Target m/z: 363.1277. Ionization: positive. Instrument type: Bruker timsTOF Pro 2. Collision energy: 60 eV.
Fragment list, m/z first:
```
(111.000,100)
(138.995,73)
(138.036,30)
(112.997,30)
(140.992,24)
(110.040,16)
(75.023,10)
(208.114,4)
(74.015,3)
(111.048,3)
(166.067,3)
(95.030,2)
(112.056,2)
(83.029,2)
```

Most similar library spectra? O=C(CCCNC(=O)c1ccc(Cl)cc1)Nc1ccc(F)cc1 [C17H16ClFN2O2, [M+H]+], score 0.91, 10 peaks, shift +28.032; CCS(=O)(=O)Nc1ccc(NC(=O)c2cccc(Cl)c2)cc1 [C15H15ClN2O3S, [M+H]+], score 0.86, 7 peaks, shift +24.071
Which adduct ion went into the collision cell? [M+H]+
If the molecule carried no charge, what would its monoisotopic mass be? 362.1197
Candidate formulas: C13H28Cl2N2O3S (+1.8 ppm), C19H20ClFN2O2 (+1.9 ppm), C9H18ClF3N8O2 (+3.0 ppm), C11H18N6O8 (+5.0 ppm), C9H24Cl2N8OS (+9.2 ppm); 106 CHNOPSFCl formulas within 10 ppm
Molecular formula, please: C19H20ClFN2O2
Fragment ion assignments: 208.114 C12H15FNO+; 138.036 C7H5FNO+; 111.000 C6H4Cl+; 110.040 C6H5FN+; 75.023 C6H3+
Any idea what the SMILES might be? CCN(C(=O)CCCNC(=O)c1ccc(Cl)cc1)c1ccc(F)cc1
